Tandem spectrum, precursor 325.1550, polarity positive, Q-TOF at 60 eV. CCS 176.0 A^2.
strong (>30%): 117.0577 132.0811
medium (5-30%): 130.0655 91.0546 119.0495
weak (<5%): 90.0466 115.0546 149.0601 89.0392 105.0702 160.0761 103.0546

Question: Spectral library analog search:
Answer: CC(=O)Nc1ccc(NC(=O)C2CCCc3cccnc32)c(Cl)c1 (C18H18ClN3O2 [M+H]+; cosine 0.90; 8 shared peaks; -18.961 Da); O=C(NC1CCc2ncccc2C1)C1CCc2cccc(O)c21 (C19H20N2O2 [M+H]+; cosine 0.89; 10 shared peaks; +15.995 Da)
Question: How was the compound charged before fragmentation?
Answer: [M+H]+
Question: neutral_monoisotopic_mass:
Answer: 324.1474
Question: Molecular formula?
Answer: C19H20N2O3
Question: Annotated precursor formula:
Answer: C19H21N2O3+
Question: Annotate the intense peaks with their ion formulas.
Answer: 132.0811 C9H10N+, 130.0655 C9H8N+, 119.0495 C8H7O+, 117.0577 C8H7N+, 91.0546 C7H7+
Question: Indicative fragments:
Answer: 91.0546 = benzyl/tropylium
Question: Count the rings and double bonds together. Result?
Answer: 11
Question: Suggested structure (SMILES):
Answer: COC(=O)c1cccc(CNC(=O)C2CCCc3cccnc32)c1
